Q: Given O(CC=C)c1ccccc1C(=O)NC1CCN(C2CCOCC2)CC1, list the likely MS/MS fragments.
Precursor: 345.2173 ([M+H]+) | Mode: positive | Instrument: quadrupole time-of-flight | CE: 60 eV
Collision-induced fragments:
strong (>30%): 77.039 79.054 82.065 105.070 108.081 115.054 121.029 122.097 124.112 133.029
medium (5-30%): 81.070 91.054 94.065 103.054 105.034 109.088
CCS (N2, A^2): 186.5
